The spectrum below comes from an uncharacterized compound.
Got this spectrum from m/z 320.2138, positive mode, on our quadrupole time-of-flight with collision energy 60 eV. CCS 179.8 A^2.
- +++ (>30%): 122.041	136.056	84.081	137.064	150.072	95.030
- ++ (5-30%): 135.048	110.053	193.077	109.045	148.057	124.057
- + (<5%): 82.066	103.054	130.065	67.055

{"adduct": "[M+H]+", "formula": "C18H26FN3O", "smiles": "C1CCCC1CNC(=O)N1CCC(Nc2ccc(F)cc2)CC1"}
